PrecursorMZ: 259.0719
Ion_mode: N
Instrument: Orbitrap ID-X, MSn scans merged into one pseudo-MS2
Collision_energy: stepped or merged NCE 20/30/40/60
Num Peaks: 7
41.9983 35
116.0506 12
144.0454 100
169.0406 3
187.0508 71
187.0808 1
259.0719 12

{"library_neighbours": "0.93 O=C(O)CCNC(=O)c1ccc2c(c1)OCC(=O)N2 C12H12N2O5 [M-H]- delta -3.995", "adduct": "[M-H]-", "neutral_mass": "260.0797", "candidate_formulas": "C10H16ClF3O2 (+0.3 ppm), C8H13ClN6O2 (+1.2 ppm), C13H12N2O4 (-2.0 ppm), C14H13FN2S (+3.2 ppm); 10 CHNOPSFCl formulas within 5 ppm", "formula": "C13H12N2O4", "diagnostic_ions": "41.9983 = cyanate", "smiles": "O=C(O)CCNC(=O)c1cc2ccccc2c(=O)[nH]1", "name": "3-[(1-oxo-1,2-dihydroisoquinolin-3-yl)formamido]propanoic acid"}
